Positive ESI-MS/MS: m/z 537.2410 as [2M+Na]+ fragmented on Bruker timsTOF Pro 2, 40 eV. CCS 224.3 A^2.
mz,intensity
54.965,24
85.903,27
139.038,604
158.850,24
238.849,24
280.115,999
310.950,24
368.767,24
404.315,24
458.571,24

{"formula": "C12H19NO5", "fragments": "280.115 C12H19NNaO5+; 139.038 C7H7O3+", "smiles": "C(C(=O)O)N(C(=O)C1CCCO1)C1CCOCC1", "name": "2-[N-(oxan-4-yl)-1-(oxolan-2-yl)formamido]acetic acid"}
